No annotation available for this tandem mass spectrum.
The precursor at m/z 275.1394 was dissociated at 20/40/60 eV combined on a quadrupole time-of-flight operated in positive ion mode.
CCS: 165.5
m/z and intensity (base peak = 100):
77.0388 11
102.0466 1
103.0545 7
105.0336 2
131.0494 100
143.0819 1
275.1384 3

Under [M+H]+, neutral M equals 275.1394 - 1.0073 = 274.1321 Da.
Within 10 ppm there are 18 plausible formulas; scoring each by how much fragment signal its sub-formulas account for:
C8H18N8OS -1.1 ppm, 18%
C15H18N2O3 +1.4 ppm, 100%
C8H15FN8O2 +7.0 ppm, 100%
C13H15FN6 -7.7 ppm, 99%
C15H18F4 -8.5 ppm, 98%
No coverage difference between C15H18N2O3 and C8H15FN8O2 was observed; formula = C15H18N2O3 (+1.4 ppm, RDBE 8).
Product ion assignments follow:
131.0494 C9H7O+, loss of C6H12N2O2
103.0545 C8H7+, loss of C7H12N2O3
77.0388 C6H5+, loss of C9H14N2O3; phenyl
Substructure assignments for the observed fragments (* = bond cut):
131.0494 *Cc1cc2ccccc2o1
Answer: C15H18N2O3, O=C(O)CN1CCN(Cc2cc3ccccc3o2)CC1
